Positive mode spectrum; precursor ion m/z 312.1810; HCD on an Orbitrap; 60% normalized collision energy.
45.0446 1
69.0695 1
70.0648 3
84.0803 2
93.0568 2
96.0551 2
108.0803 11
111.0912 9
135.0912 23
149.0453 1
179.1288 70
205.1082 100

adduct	[M+H]+
neutral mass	311.1746
candidate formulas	C14H27F2NO2S (+2.1 ppm), C13H26FNO6 (-2.2 ppm), C17H21N5O (-2.8 ppm); 10 CHNOPSFCl formulas within 5 ppm
formula	C17H21N5O
diagnostic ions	84.0803 = tetrahydropyridinium (piperidine type)
groups	urea; benzene ring; piperidine; pyrimidine
smiles	Cc1cccc(NC(=O)Nc2cc(N3CCCCC3)ncn2)c1
